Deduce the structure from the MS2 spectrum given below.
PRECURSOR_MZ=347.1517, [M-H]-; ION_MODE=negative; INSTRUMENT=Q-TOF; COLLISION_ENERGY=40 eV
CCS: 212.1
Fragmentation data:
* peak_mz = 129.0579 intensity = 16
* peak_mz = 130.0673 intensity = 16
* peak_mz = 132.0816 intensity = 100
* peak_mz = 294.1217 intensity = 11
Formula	C20H20N4O2
Groups	amide, nitrile, benzene ring, pyridine
Smiles	N#CCCN(Cc1ccccn1)C(=O)C(=O)Nc1ccc2c(c1)CCC2
